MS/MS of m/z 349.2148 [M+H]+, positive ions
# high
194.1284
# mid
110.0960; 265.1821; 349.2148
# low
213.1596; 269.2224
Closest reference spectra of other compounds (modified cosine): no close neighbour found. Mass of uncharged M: 348.2074. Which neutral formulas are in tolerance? C17H25FN6O (+0.4 ppm), C17H33O5P (+2.8 ppm), C14H26F2N6O2 (-2.9 ppm), C16H29F5O2 (-3.6 ppm), C16H30ClFN4O (-4.9 ppm); 17 CHNOPSFCl formulas within 5 ppm. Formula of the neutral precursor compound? C17H25FN6O. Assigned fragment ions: 265.1821 C14H22FN4+, 194.1284 C10H16N3O+, 110.0960 C7H12N+. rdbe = 8. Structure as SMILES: CCc1ncnc(N(C)CC2CCN(Cc3noc(C)n3)CC2)c1F. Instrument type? Orbitrap ID-X. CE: 20% (normalized).
